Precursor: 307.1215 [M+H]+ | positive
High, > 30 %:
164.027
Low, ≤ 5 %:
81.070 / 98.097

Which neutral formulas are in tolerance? C16H19ClN2O2 (+2.3 ppm), C10H20F2O8 (+5.2 ppm), C9H16ClFN8O (+7.4 ppm); 44 CHNOPSFCl formulas within 10 ppm. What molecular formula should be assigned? C16H19ClN2O2. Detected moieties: amide, alcohol, benzene ring, indole, aryl chloride. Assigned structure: O=C(Cc1c[nH]c2ccc(Cl)cc12)NC1(CO)CCCC1. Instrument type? Bruker timsTOF Pro 2. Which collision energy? 40 eV. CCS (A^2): 169.0.
